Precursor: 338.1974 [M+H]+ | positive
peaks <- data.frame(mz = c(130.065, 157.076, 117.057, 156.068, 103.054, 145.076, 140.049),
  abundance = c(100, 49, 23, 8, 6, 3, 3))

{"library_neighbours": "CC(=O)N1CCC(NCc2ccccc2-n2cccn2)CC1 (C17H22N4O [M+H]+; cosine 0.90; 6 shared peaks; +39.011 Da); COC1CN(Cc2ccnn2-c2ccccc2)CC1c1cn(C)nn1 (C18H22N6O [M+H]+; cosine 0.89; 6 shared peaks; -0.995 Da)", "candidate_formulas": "C11H24F5N5O (+0.1 ppm), C15H28FNO6 (+0.2 ppm), C19H23N5O (-0.4 ppm), C11H27N7O3S (+1.5 ppm), C14H23F4N5 (+3.5 ppm); 11 CHNOPSFCl formulas within 5 ppm", "formula": "C19H23N5O", "fragments": "157.076 C10H9N2+, 130.065 C9H8N+, 117.057 C8H7N+", "smiles": "OC1CC(Cn2cccn2)CC1NCc1ccnn1-c1ccccc1", "instrument": "Orbitrap ID-X", "collision_energy": "NCE 60%"}
